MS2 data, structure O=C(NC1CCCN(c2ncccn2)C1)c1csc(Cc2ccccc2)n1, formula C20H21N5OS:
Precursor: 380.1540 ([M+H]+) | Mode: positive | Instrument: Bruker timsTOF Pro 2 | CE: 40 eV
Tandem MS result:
TALL (above 30% of base peak): [134.0719 [C7H8N3+]	162.1031 [C9H12N3+]]
MEDIUM (5-30%): [108.0564 [C5H6N3+]	202.0327 [C11H8NOS+]]
CCS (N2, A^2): 192.0
